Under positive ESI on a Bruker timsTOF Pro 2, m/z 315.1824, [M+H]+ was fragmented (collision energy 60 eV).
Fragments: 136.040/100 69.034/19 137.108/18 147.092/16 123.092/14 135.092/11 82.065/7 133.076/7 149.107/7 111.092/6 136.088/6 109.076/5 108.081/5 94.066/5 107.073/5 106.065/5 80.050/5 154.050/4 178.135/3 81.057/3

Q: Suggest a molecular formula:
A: C17H22N4O2
Q: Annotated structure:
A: C1CC1c1cc(C(=O)N2CCCC2c2c(C)nn(C)c2C)no1
Q: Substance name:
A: 5-cyclopropyl-3-[2-(1,3,5-trimethyl-1H-pyrazol-4-yl)pyrrolidine-1-carbonyl]-1,2-oxazole
